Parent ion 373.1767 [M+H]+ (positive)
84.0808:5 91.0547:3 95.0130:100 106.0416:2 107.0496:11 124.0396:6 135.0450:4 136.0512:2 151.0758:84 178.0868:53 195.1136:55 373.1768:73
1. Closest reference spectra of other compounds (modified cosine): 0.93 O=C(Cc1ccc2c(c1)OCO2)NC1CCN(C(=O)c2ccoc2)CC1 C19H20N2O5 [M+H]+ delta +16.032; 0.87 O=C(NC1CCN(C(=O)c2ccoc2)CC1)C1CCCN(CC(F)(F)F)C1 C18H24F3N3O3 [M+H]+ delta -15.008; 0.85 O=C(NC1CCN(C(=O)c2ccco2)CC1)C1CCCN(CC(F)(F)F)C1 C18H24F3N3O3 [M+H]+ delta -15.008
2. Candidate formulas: C20H30ClFOS (+1.2 ppm), C20H24N2O5 (+2.4 ppm), C13H21FN8O4 (+6.6 ppm); 77 CHNOPSFCl formulas within 10 ppm
3. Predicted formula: C20H24N2O5
4. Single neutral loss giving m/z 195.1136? C10H10O3
5. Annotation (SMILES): COc1ccc(CC(=O)NC2CCN(C(=O)c3ccoc3)CC2)cc1OC
6. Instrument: Bruker timsTOF Pro 2
7. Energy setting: 20/40/60 eV combined
8. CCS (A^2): 176.6
